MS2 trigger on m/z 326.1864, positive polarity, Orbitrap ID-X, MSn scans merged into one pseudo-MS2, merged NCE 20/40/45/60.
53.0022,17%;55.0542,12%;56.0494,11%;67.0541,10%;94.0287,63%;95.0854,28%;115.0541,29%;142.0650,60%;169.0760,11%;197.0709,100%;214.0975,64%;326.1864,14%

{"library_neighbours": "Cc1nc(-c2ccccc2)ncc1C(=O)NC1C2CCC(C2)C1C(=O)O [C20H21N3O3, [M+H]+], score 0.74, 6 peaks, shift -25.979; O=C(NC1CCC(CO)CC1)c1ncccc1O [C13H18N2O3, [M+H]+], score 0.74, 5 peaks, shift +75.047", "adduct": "[M+H]+", "formula": "C19H23N3O2", "fragments": "214.0975 C12H12N3O+, 197.0709 C12H9N2O+, 169.0760 C11H9N2+, 95.0854 C7H11+, 67.0541 C5H7+, 56.0494 C3H6N+, 55.0542 C4H7+, 53.0022 C3HO+", "smiles": "Cc1nc(-c2ccccc2)ncc1C(=O)NC1CCC(CO)CC1"}
